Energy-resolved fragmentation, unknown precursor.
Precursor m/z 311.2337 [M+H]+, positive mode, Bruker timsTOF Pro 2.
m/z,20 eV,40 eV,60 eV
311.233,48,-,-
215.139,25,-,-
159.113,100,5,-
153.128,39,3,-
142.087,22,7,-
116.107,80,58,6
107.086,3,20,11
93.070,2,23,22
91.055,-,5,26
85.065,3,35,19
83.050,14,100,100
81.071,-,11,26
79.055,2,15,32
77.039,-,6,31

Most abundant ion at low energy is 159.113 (C7H15N2O2+); at high energy it is 83.050 (C5H7O+).
1. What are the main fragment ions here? 215.139 C10H19N2O3+; 159.113 C7H15N2O2+; 153.128 C10H17O+; 142.087 C7H12NO2+; 116.107 C6H14NO+; 107.086 C8H11+; 93.070 C7H9+; 91.055 C7H7+
2. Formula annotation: C17H30N2O3
3. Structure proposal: CN(C(=O)NC1CCOC2(CCCCC2)C1)C1CCOCC1
